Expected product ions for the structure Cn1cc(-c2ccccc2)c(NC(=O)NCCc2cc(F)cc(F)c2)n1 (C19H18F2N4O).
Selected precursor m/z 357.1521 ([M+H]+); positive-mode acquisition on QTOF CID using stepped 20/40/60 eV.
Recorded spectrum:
DOMINANT (>30%): m/z 357.1534 [C19H19F2N4O+],200.0827 [C11H10N3O+],158.0762,141.0517 [C8H7F2+]
INTERMEDIATE (5-30%): m/z 182.0722,174.1032,157.0768,130.0659,121.0456,117.0587,101.0393
MINOR (<5%): m/z 185.0592 [C10H7N3O+],183.0631,167.0486,155.0611,132.0814
Ion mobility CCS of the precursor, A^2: 179.9
